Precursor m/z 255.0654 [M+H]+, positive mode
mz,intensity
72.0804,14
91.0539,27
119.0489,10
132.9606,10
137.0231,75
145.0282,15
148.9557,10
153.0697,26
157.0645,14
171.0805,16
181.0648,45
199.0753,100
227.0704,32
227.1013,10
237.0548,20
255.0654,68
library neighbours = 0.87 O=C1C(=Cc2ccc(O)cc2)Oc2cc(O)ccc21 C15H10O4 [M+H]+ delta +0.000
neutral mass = 254.0579
candidate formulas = C7H12ClFN4O3 (-0.3 ppm), C15H10O4 (+0.8 ppm), C13H12F2OS (+1.7 ppm); 15 CHNOPSFCl formulas within 5 ppm
formula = C15H10O4
precursor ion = C15H11O4+
instrument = Orbitrap ID-X
collision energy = NCE 45%
